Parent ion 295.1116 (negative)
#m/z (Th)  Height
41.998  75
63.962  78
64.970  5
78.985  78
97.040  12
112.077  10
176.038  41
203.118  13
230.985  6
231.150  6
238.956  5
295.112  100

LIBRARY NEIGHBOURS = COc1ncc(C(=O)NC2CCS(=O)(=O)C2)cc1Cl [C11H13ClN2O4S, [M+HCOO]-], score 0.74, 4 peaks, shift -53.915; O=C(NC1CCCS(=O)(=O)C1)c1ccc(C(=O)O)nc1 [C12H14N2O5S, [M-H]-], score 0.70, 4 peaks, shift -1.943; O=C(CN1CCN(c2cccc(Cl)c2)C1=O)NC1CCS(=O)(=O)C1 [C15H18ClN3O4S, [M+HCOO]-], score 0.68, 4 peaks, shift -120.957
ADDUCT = [M-H]-
FORMULA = C14H20N2O3S
DIAGNOSTIC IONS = 41.998 = cyanate
RDBE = 6
SMILES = Cc1cccc(CNC2(C(N)=O)CCS(=O)(=O)CC2)c1
INSTRUMENT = Orbitrap ID-X, MSn scans merged into one pseudo-MS2
COLLISION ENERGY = merged NCE 20/30/40/60
